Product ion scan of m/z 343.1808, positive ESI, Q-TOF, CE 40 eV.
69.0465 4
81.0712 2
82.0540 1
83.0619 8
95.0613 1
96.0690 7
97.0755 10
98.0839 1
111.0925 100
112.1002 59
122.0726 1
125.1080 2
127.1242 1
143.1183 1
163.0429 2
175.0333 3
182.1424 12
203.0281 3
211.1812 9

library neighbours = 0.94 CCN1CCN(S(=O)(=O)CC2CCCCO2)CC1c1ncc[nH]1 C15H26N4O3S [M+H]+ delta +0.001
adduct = [M+H]+
candidate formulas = C12H27FN4O4S (-0.5 ppm), C15H26N4O3S (+2.8 ppm), C13H28FN2O5P (+4.5 ppm); 45 CHNOPSFCl formulas within 10 ppm
formula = C15H26N4O3S
fragments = 112.1002 C6H12N2+, 111.0925 C6H11N2+, 97.0755 C5H9N2+
smiles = n1cc[nH]c1C1CN(S(=O)(=O)CCC2CCCO2)CCN1CC
